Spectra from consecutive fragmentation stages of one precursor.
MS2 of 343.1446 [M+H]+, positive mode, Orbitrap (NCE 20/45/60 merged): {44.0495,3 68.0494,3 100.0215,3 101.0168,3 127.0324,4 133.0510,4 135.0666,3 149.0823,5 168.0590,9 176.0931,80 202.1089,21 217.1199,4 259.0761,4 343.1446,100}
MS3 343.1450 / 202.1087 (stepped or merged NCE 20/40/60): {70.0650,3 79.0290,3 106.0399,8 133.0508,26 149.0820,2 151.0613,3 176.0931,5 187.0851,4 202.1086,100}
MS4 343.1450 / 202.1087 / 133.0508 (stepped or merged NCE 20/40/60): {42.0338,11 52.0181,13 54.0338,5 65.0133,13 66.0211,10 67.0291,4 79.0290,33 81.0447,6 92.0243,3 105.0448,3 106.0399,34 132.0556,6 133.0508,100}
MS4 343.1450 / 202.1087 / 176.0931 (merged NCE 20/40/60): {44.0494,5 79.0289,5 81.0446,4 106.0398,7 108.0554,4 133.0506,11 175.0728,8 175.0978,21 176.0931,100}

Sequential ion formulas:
C15H19N8S+, minus C5H7N3S gives C10H12N5+, minus C4H7N gives C6H5N4+
C15H19N8S+, minus C5H7N3S gives C10H12N5+, minus C2H2 gives C8H10N5+
What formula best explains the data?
C15H18N8S
Give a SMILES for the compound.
Cn1cnc2c(N3CCN(c4nc(C5CC5)ns4)CC3)ncnc21
